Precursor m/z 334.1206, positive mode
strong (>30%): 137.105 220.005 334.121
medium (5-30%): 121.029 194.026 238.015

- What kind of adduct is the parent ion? [M+Na]+
- Candidate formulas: C10H20F2N5O2P (-2.9 ppm), C14H21N3O3S (+3.3 ppm), C13H23ClFNO4 (+4.5 ppm); 17 CHNOPSFCl formulas within 5 ppm
- Chemical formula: C14H21N3O3S
- Compound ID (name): tolazamide
- Compound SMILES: Cc1ccc(S(=O)(=O)NC(=O)NN2CCCCCC2)cc1
- Which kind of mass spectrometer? Orbitrap ID-X
- Energy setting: NCE 20
